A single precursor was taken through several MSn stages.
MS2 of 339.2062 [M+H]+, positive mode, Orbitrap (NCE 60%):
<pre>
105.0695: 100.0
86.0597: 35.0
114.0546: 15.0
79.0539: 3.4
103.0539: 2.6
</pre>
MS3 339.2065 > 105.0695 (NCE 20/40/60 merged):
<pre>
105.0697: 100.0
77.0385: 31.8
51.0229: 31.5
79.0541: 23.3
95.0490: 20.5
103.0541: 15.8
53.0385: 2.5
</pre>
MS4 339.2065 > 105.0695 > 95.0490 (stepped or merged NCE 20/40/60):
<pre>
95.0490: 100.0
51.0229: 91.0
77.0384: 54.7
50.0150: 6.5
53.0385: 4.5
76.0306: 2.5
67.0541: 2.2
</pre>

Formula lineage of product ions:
C21H27N2O2+ -(C13H18N2O2)-> C8H9+
Formula	C21H26N2O2
Smiles	CC(NC(=O)CCCC(=O)NC(C)c1ccccc1)c1ccccc1
